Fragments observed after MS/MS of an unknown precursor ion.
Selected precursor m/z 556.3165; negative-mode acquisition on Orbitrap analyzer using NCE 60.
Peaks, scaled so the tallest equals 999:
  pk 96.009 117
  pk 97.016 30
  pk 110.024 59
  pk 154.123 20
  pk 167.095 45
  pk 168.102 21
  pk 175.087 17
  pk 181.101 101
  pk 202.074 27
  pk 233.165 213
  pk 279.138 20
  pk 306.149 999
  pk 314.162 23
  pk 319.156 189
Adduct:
[M-H]-
Elemental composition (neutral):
C34H43N3O4
What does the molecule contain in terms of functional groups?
amide; benzene ring
Compound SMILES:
Cc1cc(CCCC(CC(=O)NO)C(=O)NC(C(=O)NC(C)c2ccccc2)C(C)(C)C)ccc1-c1ccccc1
